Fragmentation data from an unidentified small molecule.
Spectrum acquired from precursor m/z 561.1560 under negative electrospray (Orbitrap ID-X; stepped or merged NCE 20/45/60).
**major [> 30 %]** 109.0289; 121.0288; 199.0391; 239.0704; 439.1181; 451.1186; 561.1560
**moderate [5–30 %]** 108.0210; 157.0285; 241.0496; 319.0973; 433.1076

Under [M-H]-, neutral M equals 561.1560 + 1.0073 = 562.1633 Da.
351 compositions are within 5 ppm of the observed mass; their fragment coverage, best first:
C27H26N6O6S -0.3 ppm, 100%
C27H31F5O3S2 -0.4 ppm, 100%
C29H23N8O3P +0.4 ppm, 100%
C34H26O8 +0.9 ppm, 100%
Candidate C34H26O8 preferred (+0.9 ppm, RDBE 22); candidates such as C27H26N6O6S achieve the same coverage only with more heteroatom kinds.
Major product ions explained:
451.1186 C28H19O6-, loss of C6H6O2
439.1181 C27H19O6-, loss of C7H6O2
433.1076 C28H17O5-, loss of C6H8O3
241.0496 C14H9O4-, loss of C20H16O4
239.0704 C15H11O3-, loss of C19H14O5
199.0391 C12H7O3-, loss of C22H18O5
121.0288 C7H5O2-, loss of C27H20O6
109.0289 C6H5O2-, loss of C28H20O6
108.0210 C6H4O2-, loss of C28H21O6
Fragment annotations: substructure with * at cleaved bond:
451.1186 *C12Oc3cc(O)ccc3C3CC(C)=CC(c4c(O)cc(-c5cc6ccc(O)cc6o5)cc4O1)C32
439.1181 *C1=CC2c3c(O)cc(-c4cc5ccc(O)cc5o4)cc3OC3(*)Oc4cc(O)ccc4C(C1)C23
241.0496 *Oc1cc(-c2cc3ccc(O)cc3o2)cc(O)c1*
109.0289 *c1ccc(O)cc1O
So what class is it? Phenylpropanoids and polyketides / 2-arylbenzofuran flavonoids
Reported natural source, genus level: Morus
Identified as Albanol A (C34H26O8); SMILES: CC1=CC2c3c(O)cc(-c4cc5ccc(O)cc5o4)cc3OC3(c4ccc(O)cc4O)Oc4cc(O)ccc4C(C1)C23
